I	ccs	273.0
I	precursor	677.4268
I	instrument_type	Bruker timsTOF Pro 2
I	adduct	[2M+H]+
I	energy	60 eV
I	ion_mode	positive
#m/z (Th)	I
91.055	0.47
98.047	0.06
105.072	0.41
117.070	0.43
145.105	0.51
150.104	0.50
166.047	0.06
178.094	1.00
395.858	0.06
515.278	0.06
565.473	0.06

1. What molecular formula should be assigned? C20H26N4O
2. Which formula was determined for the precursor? C40H53N8O2+
3. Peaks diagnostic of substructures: 91.055 = benzyl/tropylium
4. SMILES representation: Cc1ccccc1C1CC(NC2CCC(=O)NC2c2ccnn2C)C1
